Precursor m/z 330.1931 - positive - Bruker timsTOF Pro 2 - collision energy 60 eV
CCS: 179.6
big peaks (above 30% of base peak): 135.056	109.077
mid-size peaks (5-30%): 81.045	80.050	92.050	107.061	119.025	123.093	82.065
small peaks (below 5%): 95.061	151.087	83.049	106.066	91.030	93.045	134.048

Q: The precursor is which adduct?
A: [M+H]+
Q: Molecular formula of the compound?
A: C17H23N5O2
Q: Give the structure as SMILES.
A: CCn1cc(C2OCCCC2NC(=O)Nc2ccc(C)nc2)cn1
